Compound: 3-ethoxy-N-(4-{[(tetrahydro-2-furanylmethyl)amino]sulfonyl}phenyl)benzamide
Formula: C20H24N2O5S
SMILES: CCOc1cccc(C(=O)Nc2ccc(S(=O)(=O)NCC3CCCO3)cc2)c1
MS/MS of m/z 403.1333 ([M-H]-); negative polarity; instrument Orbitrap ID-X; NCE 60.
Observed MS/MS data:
61.9877 12
92.0261 37
122.0241 88
210.0551 13
211.0628 100
227.0578 41
239.0939 65
240.1019 20
255.0889 10
275.0246 25
281.0590 9
303.0434 89
